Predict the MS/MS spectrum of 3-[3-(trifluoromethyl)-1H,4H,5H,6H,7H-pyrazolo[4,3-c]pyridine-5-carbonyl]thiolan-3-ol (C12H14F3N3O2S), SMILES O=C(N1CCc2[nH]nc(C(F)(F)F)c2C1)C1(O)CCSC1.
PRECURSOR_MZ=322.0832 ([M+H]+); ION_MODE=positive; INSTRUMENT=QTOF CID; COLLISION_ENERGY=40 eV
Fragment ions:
85.011:5 96.005:7 106.055:5 123.055:8 128.031:10 135.038:7 145.057:9 148.038:11 148.051:9 152.064:7 155.043:70 163.049:88 170.041:7 175.049:48 178.043:10 192.075:100 193.072:7 198.048:94 218.054:56
